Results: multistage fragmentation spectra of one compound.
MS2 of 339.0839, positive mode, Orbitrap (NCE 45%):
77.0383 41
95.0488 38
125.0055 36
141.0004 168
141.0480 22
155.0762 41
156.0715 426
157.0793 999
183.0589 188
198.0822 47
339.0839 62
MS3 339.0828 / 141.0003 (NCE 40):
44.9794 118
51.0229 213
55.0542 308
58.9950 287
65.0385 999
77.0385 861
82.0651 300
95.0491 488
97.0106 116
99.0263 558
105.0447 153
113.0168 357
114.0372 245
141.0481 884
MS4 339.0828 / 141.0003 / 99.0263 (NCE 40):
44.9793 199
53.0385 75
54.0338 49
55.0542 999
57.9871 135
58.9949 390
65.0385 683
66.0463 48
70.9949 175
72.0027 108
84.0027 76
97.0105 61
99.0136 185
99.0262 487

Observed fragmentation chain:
C15H19N2O3S2+, minus C9H14N2OS gives C6H5O2S+
ADDUCT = [M+H]+
FORMULA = C15H18N2O3S2
SMILES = CC(C)(C)c1csc(NC(=O)CS(=O)(=O)c2ccccc2)n1
